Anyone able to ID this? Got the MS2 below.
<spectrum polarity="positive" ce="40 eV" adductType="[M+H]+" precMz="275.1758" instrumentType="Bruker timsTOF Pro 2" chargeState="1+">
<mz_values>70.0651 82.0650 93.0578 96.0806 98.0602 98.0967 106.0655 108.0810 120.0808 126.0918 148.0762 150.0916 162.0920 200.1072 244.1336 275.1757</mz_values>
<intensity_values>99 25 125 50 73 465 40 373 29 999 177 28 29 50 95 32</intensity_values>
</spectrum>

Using [M+H]+, the arithmetic 275.1758 - 1.0073 gives 274.1685 Da for M.
Accurate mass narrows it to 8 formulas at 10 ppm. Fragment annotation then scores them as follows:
C9H22N8S -1.1 ppm, 49%
C16H22N2O2 +1.4 ppm, 100%
C13H23FN2O3 -2.7 ppm, 87%
C11H23ClN6 +4.6 ppm, 57%
C9H19FN8O +7.1 ppm, 93%
Fragment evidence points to C16H22N2O2; deviation +1.4 ppm, 7 rings plus double bonds.
How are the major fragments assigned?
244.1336 C15H18NO2+, loss of methylamine (CH5N)
148.0762 C9H10NO+, loss of C7H13NO
126.0918 C7H12NO+, loss of C9H11NO
108.0810 C7H10N+, loss of C9H13NO2
98.0967 C6H12N+, loss of C10H11NO2
98.0602 C5H8NO+, loss of C11H15NO
96.0806 C6H10N+, loss of C10H13NO2
93.0578 C6H7N+, loss of C10H16NO2
70.0651 C4H8N+, loss of C12H15NO2
Substructures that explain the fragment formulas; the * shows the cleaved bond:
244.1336 *CCC(CC*)C(=O)Nc1ccc2c(c1)CCCO2
148.0762 *Nc1ccc2c(c1)CCCO2
126.0918 *C(=O)C1CCN(C)CC1
98.0967 *C1CCN(C)CC1
Everything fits CN1CCC(C(=O)Nc2ccc3c(c2)CCCO3)CC1, a C16H22N2O2 molecule.
